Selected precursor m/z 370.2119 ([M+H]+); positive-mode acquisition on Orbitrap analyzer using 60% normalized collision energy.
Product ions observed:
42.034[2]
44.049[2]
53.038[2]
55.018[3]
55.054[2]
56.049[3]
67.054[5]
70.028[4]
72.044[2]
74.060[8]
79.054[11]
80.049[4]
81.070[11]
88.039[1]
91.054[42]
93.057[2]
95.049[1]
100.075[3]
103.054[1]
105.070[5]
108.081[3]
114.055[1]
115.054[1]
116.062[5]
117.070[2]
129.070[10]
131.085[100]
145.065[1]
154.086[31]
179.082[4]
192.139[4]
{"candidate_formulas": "C21H27N3O3 (-1.7 ppm), C16H30F3N3OS (-4.2 ppm), C15H32ClN3O5 (+4.3 ppm); 23 CHNOPSFCl formulas within 5 ppm", "formula": "C21H27N3O3", "fragments": "154.086 C8H12NO2+; 131.085 C10H11+; 129.070 C10H9+; 91.054 C7H7+; 81.070 C6H9+; 79.054 C6H7+; 74.060 C3H8NO+; 67.054 C5H7+", "smiles": "O=C(NCc1noc2c1CCCC2)N1CCOC(CCc2ccccc2)C1"}
